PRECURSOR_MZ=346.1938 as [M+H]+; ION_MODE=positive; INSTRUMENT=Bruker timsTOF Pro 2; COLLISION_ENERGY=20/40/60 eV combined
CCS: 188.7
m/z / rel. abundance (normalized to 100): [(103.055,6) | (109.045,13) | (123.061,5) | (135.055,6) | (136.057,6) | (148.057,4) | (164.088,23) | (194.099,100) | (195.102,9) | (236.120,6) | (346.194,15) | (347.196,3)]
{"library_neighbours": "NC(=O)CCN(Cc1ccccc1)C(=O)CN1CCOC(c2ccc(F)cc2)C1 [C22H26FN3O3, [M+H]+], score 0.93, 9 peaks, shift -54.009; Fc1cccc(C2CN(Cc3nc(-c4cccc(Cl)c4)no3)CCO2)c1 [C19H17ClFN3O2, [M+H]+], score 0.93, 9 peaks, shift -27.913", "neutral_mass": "345.1853", "formula": "C19H24FN3O2", "precursor_ion": "C19H25FN3O2+", "fragments": "236.120 C12H15FN3O+; 194.099 C11H13FNO+; 164.088 C10H11FN+; 135.055 C7H7N2O+; 109.045 C7H6F+", "smiles": "Fc1ccccc1C1CN(Cc2noc(C3CCCCC3)n2)CCO1", "name": "4-[(5-cyclohexyl-1,2,4-oxadiazol-3-yl)methyl]-2-(2-fluorophenyl)morpholine"}
